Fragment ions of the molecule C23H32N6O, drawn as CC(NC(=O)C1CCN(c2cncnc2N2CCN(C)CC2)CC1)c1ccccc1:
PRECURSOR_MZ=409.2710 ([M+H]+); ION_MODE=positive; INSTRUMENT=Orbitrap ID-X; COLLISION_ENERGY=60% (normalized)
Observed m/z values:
- big peaks, over 30%: 231.1240 [C12H15N4O+] / 149.0821 [C7H9N4+] / 105.0697 [C8H9+]
- mid-size peaks, 5 to 30%: 248.1507 [C12H18N5O+] / 203.1291 [C11H15N4+] / 201.1134 [C11H13N4+] / 137.0820 [C6H9N4+] / 70.0650 [C4H8N+]
